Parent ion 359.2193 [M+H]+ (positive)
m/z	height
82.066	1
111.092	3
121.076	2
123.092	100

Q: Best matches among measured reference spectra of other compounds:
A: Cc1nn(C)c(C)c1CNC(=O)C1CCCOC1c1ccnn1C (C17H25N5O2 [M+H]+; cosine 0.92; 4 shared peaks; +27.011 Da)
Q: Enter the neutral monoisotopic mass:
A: 358.2117
Q: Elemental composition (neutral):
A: C18H26N6O2
Q: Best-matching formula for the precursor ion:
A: C18H27N6O2+
Q: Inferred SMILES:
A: Cc1nn(C)c(C)c1CNC(=O)C1CCC(=O)N(C)C1c1ccnn1C
Q: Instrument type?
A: Bruker timsTOF Pro 2
Q: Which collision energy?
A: 60 eV
Q: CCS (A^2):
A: 180.8
